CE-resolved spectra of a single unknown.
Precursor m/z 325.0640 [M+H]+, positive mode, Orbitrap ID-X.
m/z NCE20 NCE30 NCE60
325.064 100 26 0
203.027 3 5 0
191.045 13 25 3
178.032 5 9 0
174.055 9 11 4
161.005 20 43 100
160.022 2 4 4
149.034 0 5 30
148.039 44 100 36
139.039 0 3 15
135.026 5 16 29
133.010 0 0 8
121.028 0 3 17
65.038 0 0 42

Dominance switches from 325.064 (C17H13N2O3S+) to 161.005 (C9H5OS+) across the collision energy range.
Main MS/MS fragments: 191.045 C9H7N2O3+, 161.005 C9H5OS+, 149.034 C7H5N2O2+, 148.039 C8H6NO2+, 135.026 C8H7S+, 121.028 C7H5O2+, 65.038 C5H5+. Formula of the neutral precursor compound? C17H12N2O3S. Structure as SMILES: c1c(C=NNC(=O)c2csc3ccccc23)ccc2c1OCO2.
